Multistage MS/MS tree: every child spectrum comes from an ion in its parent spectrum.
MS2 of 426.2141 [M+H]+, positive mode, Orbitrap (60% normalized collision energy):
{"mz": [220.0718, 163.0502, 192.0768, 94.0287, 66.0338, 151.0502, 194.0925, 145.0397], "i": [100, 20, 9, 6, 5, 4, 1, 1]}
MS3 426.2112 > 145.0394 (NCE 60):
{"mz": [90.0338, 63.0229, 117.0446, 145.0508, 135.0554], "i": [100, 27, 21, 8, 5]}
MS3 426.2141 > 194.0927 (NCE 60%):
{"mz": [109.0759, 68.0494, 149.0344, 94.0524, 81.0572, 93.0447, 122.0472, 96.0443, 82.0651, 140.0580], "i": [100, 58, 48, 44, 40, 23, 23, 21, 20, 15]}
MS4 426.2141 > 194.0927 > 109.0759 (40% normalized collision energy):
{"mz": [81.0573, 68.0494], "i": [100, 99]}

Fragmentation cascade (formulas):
C22H28N5O4+ -(C13H16N2O2)-> C9H12N3O2+
formula: C22H27N5O4
smiles: Cn1c(=O)c2cc(C(=O)Nc3ccc(CCN4CCOCC4)cc3)n(C)c2n(C)c1=O
